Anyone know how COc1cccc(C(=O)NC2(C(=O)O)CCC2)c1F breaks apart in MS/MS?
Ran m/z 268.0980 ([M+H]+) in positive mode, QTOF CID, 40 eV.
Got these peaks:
Product m/z & Relative intensity % & Annotation \\
77.0393 & 10 &  \\
95.0299 & 15 & C6H4F+ \\
97.0455 & 5 & C6H6F+ \\
110.0170 & 14 & C6H3FO+ \\
125.0404 & 27 & C7H6FO+ \\
153.0354 & 100 & C8H6FO2+ \\
